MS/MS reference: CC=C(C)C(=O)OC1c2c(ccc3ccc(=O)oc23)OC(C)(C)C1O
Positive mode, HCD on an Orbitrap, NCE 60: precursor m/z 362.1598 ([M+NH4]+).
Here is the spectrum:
43.018 / 7
55.054 / 10
59.049 / 15
83.049 / 3
91.054 / 3
131.049 / 6
147.044 / 10
147.080 / 3
175.039 / 100
187.039 / 9
203.070 / 75
